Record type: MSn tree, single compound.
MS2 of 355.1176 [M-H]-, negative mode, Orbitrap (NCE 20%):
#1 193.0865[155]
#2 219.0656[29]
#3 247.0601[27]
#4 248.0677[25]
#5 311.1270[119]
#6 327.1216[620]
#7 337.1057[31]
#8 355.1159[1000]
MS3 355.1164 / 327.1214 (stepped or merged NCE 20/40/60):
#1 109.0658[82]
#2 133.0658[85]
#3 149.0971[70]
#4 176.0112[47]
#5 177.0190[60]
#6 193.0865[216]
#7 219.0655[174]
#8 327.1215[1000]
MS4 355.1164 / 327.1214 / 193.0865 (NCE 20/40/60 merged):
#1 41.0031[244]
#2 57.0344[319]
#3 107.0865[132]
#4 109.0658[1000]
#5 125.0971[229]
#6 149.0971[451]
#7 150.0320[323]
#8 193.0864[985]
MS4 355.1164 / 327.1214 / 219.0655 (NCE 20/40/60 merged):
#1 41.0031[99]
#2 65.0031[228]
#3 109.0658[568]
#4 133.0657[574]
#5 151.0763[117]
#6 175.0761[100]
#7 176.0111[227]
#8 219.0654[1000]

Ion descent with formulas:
C20H19O6-, minus CO gives C19H19O5-, minus C8H6O2 gives C11H13O3-
C20H19O6-, minus CO gives C19H19O5-, minus C7H8O gives C12H11O4-
1. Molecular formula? C20H20O6
2. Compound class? Phenylpropanoids and polyketides > Flavonoids > Flavans
3. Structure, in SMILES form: CC(C)=CCc1c(O)cc(O)c2c1OC(c1ccc(O)cc1)C(O)C2=O
4. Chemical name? (2S,3S)-3,5,7-Trihydroxy-2-(4-hydroxyphenyl)-8-(3-methylbut-2-enyl)-2,3-dihydrochromen-4-one
